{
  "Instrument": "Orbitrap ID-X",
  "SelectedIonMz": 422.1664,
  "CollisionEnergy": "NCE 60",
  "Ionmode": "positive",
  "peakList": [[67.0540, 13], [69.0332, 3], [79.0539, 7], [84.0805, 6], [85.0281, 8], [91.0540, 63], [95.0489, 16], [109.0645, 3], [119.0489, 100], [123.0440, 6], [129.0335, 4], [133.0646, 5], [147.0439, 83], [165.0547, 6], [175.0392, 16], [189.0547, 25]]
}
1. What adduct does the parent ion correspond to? [M+NH4]+
2. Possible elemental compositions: C19H18F6N2O (+0.6 ppm), C17H24O11 (+1.8 ppm), C15H21FN4O8 (-4.4 ppm); 83 CHNOPSFCl formulas within 5 ppm
3. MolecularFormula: C17H24O11
4. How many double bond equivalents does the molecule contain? 6
5. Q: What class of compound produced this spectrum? Lipids and lipid-like molecules > Prenol lipids > Terpene glycosides
6. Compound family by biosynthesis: Terpenoids; Monoterpenoids; Iridoids monoterpenoids
7. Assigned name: Deacetylasperulosidic acid methyl ester
8. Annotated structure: COC(=O)C1=COC(OC2OC(CO)C(O)C(O)C2O)C2C(CO)=CC(O)C12
